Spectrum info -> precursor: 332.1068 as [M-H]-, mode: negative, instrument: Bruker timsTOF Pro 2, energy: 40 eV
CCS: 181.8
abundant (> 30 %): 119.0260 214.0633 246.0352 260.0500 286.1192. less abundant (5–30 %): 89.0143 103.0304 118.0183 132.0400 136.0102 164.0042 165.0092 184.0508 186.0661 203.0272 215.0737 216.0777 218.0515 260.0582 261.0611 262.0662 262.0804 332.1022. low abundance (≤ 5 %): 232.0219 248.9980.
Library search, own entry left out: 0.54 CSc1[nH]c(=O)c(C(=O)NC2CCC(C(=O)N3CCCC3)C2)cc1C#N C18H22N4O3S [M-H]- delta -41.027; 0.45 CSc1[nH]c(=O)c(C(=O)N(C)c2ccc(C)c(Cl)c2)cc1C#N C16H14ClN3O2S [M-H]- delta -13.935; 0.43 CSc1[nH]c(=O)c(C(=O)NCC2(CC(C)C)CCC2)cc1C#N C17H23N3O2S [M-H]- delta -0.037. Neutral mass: 333.1147. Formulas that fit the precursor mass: C16H19N3O3S (-1.9 ppm), C10H17FN7O3P (+7.9 ppm), C11H25ClFN3OS2 (+8.8 ppm), C11H25ClNO6P (+9.8 ppm); 66 CHNOPSFCl formulas within 10 ppm. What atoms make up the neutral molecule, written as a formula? C16H19N3O3S. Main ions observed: 286.1192 C15H16N3O3-, 260.0500 C12H10N3O2S-, 119.0260 C6H3N2O-. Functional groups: amide; nitrile; thioether; pyridine. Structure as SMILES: CSc1[nH]c(=O)c(C(=O)NC2C3CCOC3C2(C)C)cc1C#N.
